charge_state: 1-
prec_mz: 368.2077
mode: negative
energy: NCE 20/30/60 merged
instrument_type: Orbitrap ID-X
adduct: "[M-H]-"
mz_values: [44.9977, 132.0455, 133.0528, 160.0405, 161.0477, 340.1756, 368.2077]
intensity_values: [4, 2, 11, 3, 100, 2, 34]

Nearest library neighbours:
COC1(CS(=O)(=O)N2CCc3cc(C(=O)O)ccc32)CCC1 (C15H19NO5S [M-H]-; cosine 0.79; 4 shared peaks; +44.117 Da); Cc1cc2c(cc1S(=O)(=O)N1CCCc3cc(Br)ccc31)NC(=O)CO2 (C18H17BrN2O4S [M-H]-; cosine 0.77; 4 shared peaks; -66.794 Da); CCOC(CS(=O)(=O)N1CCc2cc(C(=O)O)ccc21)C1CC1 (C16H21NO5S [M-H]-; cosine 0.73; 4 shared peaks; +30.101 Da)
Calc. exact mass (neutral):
369.2165
Formulas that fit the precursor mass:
C20H35NOS2 (-2.8 ppm), C12H28FN7O5 (+3.7 ppm), C20H27N5O2 (-4.1 ppm); 17 CHNOPSFCl formulas within 5 ppm
Top-ranked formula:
C20H27N5O2
Peak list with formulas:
160.0405 C9H6NO2-
Which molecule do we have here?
cilostazol
Any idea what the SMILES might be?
O=C1CCc2cc(OCCCCc3nnnn3C3CCCCC3)ccc2N1
